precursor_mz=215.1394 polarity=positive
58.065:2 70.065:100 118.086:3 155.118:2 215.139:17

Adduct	[M+H]+
Formula	C10H18N2O3
Fragments	70.065 C4H8N+
Smiles	CCC(NC(=O)C1CCCN1)C(=O)OC
Instrument	Orbitrap ID-X
Collision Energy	stepped or merged NCE 20/30/60
